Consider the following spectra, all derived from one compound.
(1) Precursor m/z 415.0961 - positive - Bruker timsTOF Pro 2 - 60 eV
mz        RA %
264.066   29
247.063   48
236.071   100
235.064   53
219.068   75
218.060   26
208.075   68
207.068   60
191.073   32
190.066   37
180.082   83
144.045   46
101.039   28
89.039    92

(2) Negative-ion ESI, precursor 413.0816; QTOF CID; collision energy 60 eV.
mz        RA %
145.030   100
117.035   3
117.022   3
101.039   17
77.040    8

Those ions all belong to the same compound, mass 414.0888 from 415.0961 as [M+H]+; 414.0889 from 413.0816 as [M-H]-.
1. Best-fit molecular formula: C20H18N2O6S
2. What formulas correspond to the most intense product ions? from the [M-H]- precursor, 145.030 C9H5O2-; 117.022 C7H3NO-; 101.039 C8H5-; 77.040 C6H5-
3. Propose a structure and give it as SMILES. O=C(Nc1ccc(S(=O)(=O)N2CCOCC2)cc1)c1cc(=O)c2ccccc2o1
4. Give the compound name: N-[4-(morpholine-4-sulfonyl)phenyl]-4-oxo-4H-chromene-2-carboxamide
